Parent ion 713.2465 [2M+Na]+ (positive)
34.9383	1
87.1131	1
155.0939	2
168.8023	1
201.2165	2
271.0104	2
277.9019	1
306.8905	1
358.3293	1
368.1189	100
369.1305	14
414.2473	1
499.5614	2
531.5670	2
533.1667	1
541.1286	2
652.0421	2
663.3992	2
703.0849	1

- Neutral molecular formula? C18H17F2N3O2
- What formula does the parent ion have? C36H34F4N6NaO4+
- MS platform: Bruker timsTOF Pro 2
- Collision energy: 20 eV
- CCS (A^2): 292.6
